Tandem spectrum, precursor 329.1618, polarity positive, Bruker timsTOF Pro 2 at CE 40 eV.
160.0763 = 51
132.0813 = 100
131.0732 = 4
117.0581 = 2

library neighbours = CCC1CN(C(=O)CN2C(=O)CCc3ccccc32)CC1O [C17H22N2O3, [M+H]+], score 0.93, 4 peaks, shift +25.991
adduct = [M+H]+
formula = C17H20N4O3
fragments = 160.0763 C10H10NO+, 132.0813 C9H10N+, 131.0732 C9H9N+
smiles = Cc1noc(C2CC(O)CN2C(=O)c2ccc3c(c2)N(C)CC3)n1
